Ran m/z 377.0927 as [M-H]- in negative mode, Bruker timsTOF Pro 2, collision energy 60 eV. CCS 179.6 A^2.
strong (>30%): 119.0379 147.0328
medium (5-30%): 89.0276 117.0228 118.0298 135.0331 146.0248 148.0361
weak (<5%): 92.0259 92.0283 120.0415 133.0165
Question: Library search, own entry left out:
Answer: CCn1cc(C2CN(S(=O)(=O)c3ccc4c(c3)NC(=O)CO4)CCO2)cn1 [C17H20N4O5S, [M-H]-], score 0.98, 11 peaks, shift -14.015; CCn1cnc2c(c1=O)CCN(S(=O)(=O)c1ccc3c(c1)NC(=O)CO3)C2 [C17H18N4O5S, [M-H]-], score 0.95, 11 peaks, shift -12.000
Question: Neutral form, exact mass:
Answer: 378.0998
Question: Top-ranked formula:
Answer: C16H18N4O5S
Question: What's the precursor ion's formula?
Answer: C16H17N4O5S-
Question: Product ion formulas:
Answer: 146.0248 C8H4NO2-; 118.0298 C7H4NO-; 89.0276 C6H3N-
Question: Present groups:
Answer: lactam; sulfonamide; benzene ring; morpholine; pyrazole
Question: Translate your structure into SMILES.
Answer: Cn1cc(C2CN(S(=O)(=O)c3ccc4c(c3)NC(=O)CO4)CCO2)cn1
